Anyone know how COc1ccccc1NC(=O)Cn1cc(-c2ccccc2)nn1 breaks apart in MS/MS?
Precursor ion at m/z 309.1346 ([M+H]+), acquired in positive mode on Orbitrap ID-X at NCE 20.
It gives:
```text
> 108.0442=5
> 121.0647=5
> 123.0677=5
> 124.0755=8
> 130.0651=4
> 132.0443=3
> 134.0599=3
> 136.0756=17
> 148.0755=3
> 164.0704=19
> 165.0783=13
> 224.1069=12
> 236.1069=6
> 253.1334=5
> 281.1286=4
> 309.1344=100
```
